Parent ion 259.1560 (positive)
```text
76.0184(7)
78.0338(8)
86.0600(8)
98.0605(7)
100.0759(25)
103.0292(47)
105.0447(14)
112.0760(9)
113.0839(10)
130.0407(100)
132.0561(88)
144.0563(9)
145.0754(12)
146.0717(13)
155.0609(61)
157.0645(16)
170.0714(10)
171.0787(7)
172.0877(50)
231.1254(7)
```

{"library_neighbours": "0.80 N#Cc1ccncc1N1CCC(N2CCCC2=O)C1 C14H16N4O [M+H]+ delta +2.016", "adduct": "[M+H]+", "formula": "C14H18N4O", "fragments": "172.0877 C10H10N3+; 155.0609 C10H7N2+; 132.0561 C7H6N3+; 130.0407 C7H4N3+; 103.0292 C6H3N2+", "diagnostic_ions": "100.0759 = methylene-morpholinium", "smiles": "N#Cc1ccncc1N1CCC(N2CCOCC2)C1", "instrument": "Bruker timsTOF Pro 2", "collision_energy": "40 eV", "ccs": "155.4"}
